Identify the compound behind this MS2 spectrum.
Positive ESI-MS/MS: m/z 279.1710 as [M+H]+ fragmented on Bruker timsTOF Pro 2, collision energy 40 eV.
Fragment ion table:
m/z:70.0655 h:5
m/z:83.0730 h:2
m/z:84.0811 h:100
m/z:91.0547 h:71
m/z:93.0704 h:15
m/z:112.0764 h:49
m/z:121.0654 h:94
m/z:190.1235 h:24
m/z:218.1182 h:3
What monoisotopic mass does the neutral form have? 278.1630. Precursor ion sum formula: C15H23N2O3+. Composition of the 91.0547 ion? C7H7+. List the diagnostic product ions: 91.0547 = benzyl/tropylium, 70.0655 = pyrrolinium (proline/pyrrolidine immonium). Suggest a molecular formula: C15H22N2O3. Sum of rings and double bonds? 6. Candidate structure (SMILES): O=C(COc1ccccc1CNCCO)N1CCCC1.
